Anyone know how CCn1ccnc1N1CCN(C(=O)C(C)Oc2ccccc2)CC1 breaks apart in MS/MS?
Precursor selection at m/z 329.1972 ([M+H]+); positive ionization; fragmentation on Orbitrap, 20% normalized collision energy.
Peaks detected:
124.0869 5 C6H10N3+
137.0946 4 C7H11N3+
181.1448 11 C9H17N4+
235.1557 2 C12H19N4O+
311.1869 2 C18H23N4O+
329.1973 100 C18H25N4O2+
